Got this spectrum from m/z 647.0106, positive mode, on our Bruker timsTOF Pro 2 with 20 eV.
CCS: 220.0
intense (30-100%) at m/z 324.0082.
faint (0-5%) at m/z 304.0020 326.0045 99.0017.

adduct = [2M+H]+
formula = C10H8F3N3O2S2
groups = sulfonamide, benzene ring, trifluoromethyl
smiles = FC(F)(F)c1ccccc1S(=O)(=O)Nc1nnc(C)s1
